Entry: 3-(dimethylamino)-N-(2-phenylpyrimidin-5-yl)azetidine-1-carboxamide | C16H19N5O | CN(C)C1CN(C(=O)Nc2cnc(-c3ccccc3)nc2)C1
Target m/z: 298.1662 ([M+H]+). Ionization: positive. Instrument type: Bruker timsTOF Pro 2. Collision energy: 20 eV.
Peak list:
peak_mz = [72.081, 101.108, 156.150, 198.067, 255.124, 298.166]
y = [2, 13, 3, 100, 5, 6]
